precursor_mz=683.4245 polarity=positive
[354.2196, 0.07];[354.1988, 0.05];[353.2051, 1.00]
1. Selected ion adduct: [2M+Na]+
2. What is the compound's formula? C17H26N6O
3. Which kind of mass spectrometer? Bruker timsTOF Pro 2
4. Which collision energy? 40 eV
5. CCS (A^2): 256.0
